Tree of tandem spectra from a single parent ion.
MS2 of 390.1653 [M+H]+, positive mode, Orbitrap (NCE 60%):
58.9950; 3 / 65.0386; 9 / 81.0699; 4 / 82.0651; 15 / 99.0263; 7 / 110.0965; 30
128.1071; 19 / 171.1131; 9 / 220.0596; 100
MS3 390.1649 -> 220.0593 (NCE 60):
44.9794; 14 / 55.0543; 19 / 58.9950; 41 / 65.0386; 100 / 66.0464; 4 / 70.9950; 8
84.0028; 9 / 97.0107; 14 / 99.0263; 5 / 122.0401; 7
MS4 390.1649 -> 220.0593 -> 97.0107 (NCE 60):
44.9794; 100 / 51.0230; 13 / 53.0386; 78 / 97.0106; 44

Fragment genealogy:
C20H25FN3O2S+ -(C8H14N2O2)-> C12H11FNS+
Top-ranked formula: C20H24FN3O2S. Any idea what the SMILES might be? CC(C)(NC(=O)OC1CN2CCC1CC2)c1csc(-c2ccc(F)cc2)n1. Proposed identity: Ibiglustat.
